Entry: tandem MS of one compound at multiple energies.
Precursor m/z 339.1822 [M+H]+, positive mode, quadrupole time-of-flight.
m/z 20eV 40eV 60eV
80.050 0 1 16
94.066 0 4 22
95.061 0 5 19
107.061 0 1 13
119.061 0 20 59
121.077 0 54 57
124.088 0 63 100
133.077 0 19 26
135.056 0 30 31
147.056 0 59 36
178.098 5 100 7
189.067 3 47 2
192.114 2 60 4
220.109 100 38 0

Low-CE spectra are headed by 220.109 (C11H14N3O2+); high-CE spectra are headed by 124.088 (C6H10N3+).
fragments: 220.109 C11H14N3O2+; 192.114 C10H14N3O+; 189.067 C10H9N2O2+; 178.098 C9H12N3O+; 147.056 C8H7N2O+; 135.056 C7H7N2O+; 133.077 C8H9N2+; 124.088 C6H10N3+
formula: C19H22N4O2
smiles: CN1C(=O)CCC(C(=O)N2Cc3ccccc3C2)C1c1cnn(C)c1
